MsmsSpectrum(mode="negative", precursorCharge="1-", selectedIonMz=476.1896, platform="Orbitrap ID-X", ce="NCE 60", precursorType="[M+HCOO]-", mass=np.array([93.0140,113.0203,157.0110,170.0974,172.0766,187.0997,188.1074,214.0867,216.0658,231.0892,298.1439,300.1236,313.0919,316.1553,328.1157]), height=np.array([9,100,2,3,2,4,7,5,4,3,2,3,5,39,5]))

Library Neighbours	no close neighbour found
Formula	C24H27F2NO4
Fragments	316.1553 C18H22NO4-; 313.0919 C18H13F2NO2-; 188.1074 C12H14NO-; 113.0203 C6H3F2-; 93.0140 C6H2F-
Smiles	CC1=C(C(=O)OCC2CCCO2)C(c2ccc(F)c(F)c2)C2=C(CC(C)(C)CC2=O)N1
